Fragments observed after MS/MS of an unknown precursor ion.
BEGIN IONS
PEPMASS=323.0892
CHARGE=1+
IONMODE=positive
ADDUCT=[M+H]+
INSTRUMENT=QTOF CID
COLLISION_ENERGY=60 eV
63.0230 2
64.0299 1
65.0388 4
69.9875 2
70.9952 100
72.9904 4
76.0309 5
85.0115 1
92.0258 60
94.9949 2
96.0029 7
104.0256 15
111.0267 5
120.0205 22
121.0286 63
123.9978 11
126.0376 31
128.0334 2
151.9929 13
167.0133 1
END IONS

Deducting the [M+H]+ adduct from the precursor gives 323.0892 - 1.0073 = 322.0819 Da.
Filtering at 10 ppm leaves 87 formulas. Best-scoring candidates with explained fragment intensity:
C12H19FN2O3S2 -0.6 ppm, 97%
C10H13F3N6OS -1.4 ppm, 88%
C13H23O3PS2 -2.2 ppm, 88%
C15H18N2O2S2 +3.0 ppm, 97%
C12H17ClF2N4S -3.5 ppm, 65%
Tied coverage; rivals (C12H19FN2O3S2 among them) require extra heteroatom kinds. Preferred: C15H18N2O2S2, +3.0 ppm, RDBE 8.
Sub-formulas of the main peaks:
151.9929 C7H4O2S+, loss of C8H15N2S
126.0376 C6H8NS+, loss of C9H11NO2S
123.9978 C6H4OS+, loss of C9H15N2OS
111.0267 C6H7S+, loss of C9H12N2O2S
104.0256 C7H4O+, loss of C8H15N2OS2
96.0029 C5H4S+, loss of C10H15N2O2S
76.0309 C6H4+, loss of C9H15N2O2S2
Cleaved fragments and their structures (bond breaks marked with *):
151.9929 *C(=O)c1ccc(S(*)=O)cc1
126.0376 *Cc1csc(CC)n1
123.9978 *c1ccc(S(*)=O)cc1
104.0256 *C(=O)c1ccc(*)cc1
Here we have N-[(2-ethyl-1,3-thiazol-4-yl)methyl]-4-methanesulfinyl-N-methylbenzamide, C15H18N2O2S2, whose SMILES is c1(S(C)=O)ccc(C(=O)N(C)Cc2csc(CC)n2)cc1.
